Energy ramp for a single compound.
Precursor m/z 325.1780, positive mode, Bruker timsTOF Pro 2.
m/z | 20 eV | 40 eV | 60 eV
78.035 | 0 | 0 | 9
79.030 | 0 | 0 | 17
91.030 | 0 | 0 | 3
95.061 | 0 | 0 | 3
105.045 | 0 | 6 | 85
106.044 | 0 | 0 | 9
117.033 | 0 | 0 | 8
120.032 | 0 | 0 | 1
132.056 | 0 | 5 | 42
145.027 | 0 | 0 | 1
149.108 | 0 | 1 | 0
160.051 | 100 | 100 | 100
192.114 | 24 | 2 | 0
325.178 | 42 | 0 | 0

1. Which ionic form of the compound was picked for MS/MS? [M+H]+
2. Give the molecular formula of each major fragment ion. 192.114 C10H14N3O+, 160.051 C8H6N3O+, 132.056 C7H6N3+, 105.045 C6H5N2+, 79.030 C4H3N2+
3. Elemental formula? C17H20N6O
4. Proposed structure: Cc1cc(C2CCCN(C(=O)c3c(C)nn4cccnc34)C2)n[nH]1
